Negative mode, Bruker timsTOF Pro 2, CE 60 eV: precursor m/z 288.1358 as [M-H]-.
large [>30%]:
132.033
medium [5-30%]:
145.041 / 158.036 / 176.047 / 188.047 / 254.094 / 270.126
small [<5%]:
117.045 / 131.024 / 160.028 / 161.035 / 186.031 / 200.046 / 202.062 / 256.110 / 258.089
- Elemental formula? C15H19N3O3
- Name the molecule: 5-(4-ethyl-4-hydroxypiperidine-1-carbonyl)-2,3-dihydro-1H-1,3-benzodiazol-2-one
- Canonical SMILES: CCC1(O)CCN(C(=O)c2ccc3[nH]c(=O)[nH]c3c2)CC1
